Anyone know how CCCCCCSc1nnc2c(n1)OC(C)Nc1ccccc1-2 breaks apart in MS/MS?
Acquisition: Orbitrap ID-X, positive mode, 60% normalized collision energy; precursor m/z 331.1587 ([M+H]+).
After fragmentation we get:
strong (> 30 %): 146.0598 / 129.0571
medium (5–30 %): 229.0541 / 173.0708 / 145.0758 / 130.0649 / 168.0680 / 102.0118 / 155.0601 / 170.0711
weak (≤ 5 %): 174.0370 / 133.0520
